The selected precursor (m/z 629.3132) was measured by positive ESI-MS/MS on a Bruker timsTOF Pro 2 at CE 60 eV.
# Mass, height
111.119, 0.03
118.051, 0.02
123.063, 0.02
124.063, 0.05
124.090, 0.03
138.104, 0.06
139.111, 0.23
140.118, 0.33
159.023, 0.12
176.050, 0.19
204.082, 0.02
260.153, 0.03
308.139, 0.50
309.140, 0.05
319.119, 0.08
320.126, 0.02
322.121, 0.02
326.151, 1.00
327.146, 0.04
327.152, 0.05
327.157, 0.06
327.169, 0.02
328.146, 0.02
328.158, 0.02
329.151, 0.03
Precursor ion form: [2M+Na]+
Molecular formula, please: C13H25N3O3S
Annotate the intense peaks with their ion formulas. 111.119 C8H15+
Determine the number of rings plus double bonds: 3
Which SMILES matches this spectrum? c1(S(=O)(=O)NCC(C)(O)CCC(C)C)cn(C)c(C)n1
